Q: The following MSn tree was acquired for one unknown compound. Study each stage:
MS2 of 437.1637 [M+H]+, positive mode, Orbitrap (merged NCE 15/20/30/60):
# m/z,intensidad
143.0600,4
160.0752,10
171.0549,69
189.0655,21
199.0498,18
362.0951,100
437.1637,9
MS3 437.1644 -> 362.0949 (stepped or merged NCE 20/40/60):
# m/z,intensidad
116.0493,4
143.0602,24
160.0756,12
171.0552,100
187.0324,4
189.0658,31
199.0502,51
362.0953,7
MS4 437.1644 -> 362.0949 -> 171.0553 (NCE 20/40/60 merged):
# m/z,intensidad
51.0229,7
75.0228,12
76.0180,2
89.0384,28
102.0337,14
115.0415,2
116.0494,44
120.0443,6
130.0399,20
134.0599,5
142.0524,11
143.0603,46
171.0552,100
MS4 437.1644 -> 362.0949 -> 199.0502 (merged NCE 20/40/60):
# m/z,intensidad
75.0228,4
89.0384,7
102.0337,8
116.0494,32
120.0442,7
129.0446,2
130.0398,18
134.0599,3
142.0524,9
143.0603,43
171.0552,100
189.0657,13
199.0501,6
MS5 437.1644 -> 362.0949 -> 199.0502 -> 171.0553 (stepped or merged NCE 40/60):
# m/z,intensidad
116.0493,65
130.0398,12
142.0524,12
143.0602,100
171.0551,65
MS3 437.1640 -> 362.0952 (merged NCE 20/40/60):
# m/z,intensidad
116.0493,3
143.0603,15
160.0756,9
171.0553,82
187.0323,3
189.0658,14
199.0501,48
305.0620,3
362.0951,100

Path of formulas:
C23H25N4O3S+ -(C3H9NO)-> C20H16N3O2S+
C23H25N4O3S+ -(C3H9NO)-> C20H16N3O2S+
Formula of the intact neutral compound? C23H24N4O3S
SMILES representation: c12nc(SCC(=O)NCCOC)n(-c3cccc(C)c3C)c(=O)c1[nH]c1ccccc12
